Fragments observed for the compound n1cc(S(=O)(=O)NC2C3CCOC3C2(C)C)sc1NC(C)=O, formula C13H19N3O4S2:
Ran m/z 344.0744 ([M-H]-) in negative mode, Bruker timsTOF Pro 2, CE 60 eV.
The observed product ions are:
S, over 30%:
95.9790 63.9622
M, 5 to 30%:
204.0702 138.9972 113.9896 112.9824 83.0256 64.9704
W, up to 5%:
186.0588 155.9990
CCS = 175.7
